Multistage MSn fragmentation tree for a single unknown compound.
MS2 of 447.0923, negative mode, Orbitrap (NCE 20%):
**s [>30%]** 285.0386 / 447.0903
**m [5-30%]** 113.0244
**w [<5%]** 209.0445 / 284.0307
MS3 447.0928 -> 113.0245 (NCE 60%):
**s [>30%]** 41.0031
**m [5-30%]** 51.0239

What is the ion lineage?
C21H19O11- -(C16H14O8)-> C5H5O3-
- How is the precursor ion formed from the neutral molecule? [M-H]-
- Candidate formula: C21H20O11
- Superclass/class: Phenylpropanoids and polyketides > Flavonoids > Flavonoid glycosides
- Pathway, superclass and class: Shikimates and Phenylpropanoids / Flavonoids / Flavonols
- Elucidated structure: O=c1c(OC2OC(CO)C(O)C(O)C2O)c(-c2ccc(O)cc2)oc2cc(O)cc(O)c12
- Has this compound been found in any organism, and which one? Camellia sinensis, Phaseolus vulgaris, Ginkgo biloba, among others
